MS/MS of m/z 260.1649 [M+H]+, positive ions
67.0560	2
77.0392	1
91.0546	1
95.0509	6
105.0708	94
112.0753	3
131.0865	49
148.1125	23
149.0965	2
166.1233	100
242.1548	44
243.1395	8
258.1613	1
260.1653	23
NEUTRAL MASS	259.1572
FORMULA	C16H21NO2
PRECURSOR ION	C16H22NO2+
FRAGMENTS	243.1395 C16H19O2+, 242.1548 C16H20NO+, 166.1233 C10H16NO+, 148.1125 C10H14N+, 131.0865 C10H11+, 105.0708 C8H9+, 95.0509 C6H7O+
NEUTRAL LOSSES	H3N (ammonia) to 243.1395; H2O (water) to 242.1548
NAME	N-[1-hydroxy-3-(4-methylphenyl)propan-2-yl]cyclopent-3-ene-1-carboxamide
SMILES	Cc1ccc(CC(CO)NC(=O)C2CC=CC2)cc1
INSTRUMENT	Bruker timsTOF Pro 2
COLLISION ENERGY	20 eV
CCS	159.9
